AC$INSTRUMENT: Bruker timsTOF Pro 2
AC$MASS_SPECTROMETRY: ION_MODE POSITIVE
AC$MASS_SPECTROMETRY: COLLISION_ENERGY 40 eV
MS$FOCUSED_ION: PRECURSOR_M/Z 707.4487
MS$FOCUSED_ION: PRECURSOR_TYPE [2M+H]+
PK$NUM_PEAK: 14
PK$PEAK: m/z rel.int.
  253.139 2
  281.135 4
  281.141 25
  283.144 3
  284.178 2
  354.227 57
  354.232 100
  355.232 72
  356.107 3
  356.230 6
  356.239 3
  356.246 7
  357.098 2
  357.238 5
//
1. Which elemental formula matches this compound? C20H27N5O
2. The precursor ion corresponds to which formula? C40H55N10O2+
3. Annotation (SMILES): CCN(CC)Cc1cccc(NC(=O)c2ccc(N3CCCC3)nn2)c1
